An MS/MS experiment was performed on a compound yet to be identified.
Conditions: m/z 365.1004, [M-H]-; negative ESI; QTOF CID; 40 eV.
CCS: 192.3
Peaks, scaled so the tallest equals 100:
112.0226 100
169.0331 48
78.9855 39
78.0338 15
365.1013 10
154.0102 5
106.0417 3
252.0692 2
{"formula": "C17H22N2O3S2", "groups": "amide, benzene ring, thiazole", "smiles": "Cc1ccc(S(C)(=O)=O)cc1C(=O)NC(C)(C)c1nc(C)c(C)s1"}
